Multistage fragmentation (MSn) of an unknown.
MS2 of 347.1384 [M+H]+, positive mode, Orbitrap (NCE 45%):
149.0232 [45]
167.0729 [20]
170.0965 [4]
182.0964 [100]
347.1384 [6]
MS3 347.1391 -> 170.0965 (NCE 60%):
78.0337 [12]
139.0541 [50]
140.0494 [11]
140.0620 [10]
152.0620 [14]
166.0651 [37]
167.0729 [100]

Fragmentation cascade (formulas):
C21H19N2O3+ -(C9H7NO3)-> C12H12N+
FORMULA	C21H18N2O3
NAME	N-{[2-(3-METHYLPHENYL)PYRIDIN-3-YL]METHYL}-2H-1,3-BENZODIOXOLE-5-CARBOXAMIDE
SMILES	Cc1cccc(-c2ncccc2CNC(=O)c2ccc3c(c2)OCO3)c1
